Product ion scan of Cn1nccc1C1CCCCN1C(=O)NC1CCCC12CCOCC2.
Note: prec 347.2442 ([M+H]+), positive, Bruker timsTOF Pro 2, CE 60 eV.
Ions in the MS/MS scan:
Ion m/z | norm. int. | Annotation
:-: | :-: | :-:
77.039 | 9.4 | C6H5+
79.054 | 9.0 | C6H7+
80.050 | 13.7 | C5H6N+
83.060 | 19.2 | C4H7N2+
84.081 | 100.0 | C5H10N+
91.055 | 8.2 | C7H7+
93.057 | 10.0 | C6H7N+
93.070 | 8.2 | C7H9+
94.065 | 25.3 | C6H8N+
95.061 | 98.5 | C5H7N2+
95.086 | 16.2 | C7H11+
106.066 | 9.0 | C7H8N+
107.061 | 13.6 | C6H7N2+
108.081 | 10.1 | C7H10N+
109.076 | 15.2 | C6H9N2+
121.077 | 55.2 | C7H9N2+
122.084 | 26.6 | C7H10N2+
133.077 | 13.7 | C8H9N2+
149.107 | 20.7 | C9H13N2+
192.114 | 36.9 | C10H14N3O+
CCS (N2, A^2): 179.0
